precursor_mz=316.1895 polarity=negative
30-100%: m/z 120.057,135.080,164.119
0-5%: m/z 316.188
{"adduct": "[M-H]-", "candidate_formulas": "C15H23N7O (+1.2 ppm), C14H28ClN5O (-4.6 ppm), C10H23F4N7 (+5.3 ppm); 16 CHNOPSFCl formulas within 10 ppm", "formula": "C15H23N7O", "precursor_ion": "C15H22N7O-", "smiles": "CCN(CC)c1ccc(NC(=O)NCc2nncn2CC)cn1", "instrument": "Bruker timsTOF Pro 2", "collision_energy": "20/40/60 eV combined", "ccs": "184.1"}
